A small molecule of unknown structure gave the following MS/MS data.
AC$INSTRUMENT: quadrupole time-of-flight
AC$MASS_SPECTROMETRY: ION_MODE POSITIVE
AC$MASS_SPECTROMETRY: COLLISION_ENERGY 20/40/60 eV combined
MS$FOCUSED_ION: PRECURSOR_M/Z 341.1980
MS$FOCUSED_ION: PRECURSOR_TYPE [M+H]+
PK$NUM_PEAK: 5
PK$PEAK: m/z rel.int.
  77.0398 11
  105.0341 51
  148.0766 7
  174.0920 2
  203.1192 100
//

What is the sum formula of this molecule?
C19H24N4O2
Elucidated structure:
O=C(c1ccccc1)N1CCN(Cc2nc(C3CCCC3)no2)CC1
